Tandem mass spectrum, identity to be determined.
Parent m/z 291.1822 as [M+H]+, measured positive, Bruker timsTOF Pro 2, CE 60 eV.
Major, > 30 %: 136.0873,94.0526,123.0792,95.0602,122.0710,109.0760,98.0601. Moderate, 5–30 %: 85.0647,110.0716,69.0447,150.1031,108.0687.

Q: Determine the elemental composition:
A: C15H22N4O2
Q: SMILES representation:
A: Cc1nccc(N2CCN(C(=O)C3(C)CCCO3)CC2)n1
